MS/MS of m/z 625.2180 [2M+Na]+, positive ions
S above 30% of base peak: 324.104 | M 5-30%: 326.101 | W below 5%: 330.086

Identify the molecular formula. C17H19NO2S. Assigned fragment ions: 324.104 C17H19NNaO2S+. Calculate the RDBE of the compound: 9. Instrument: Bruker timsTOF Pro 2. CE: 20 eV. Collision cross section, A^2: 242.4.
